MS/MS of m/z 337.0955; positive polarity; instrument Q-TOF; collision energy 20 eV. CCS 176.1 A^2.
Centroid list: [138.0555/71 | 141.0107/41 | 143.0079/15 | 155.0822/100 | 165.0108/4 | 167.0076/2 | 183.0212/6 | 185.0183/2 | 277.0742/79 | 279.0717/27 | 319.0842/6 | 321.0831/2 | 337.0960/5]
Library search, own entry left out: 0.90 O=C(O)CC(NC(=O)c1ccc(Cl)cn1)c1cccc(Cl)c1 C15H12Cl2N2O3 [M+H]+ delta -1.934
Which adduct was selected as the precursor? [M+H]+
What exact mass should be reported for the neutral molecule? 336.0877
Candidate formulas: C16H17ClN2O4 (+1.6 ppm), C8H22Cl2N6O2S (-5.9 ppm), C9H11F3N8O3 (-7.1 ppm); 95 CHNOPSFCl formulas within 10 ppm
Molecular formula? C16H17ClN2O4
Formula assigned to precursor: C16H18ClN2O4+
Top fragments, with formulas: 319.0842 C16H16ClN2O3+; 277.0742 C14H14ClN2O2+; 183.0212 C9H8ClO2+; 165.0108 C9H6ClO+; 155.0822 C7H11N2O2+; 138.0555 C7H8NO2+
What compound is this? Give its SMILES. CC(C)c1ocnc1C(=O)NC(CC(=O)O)c1ccccc1Cl
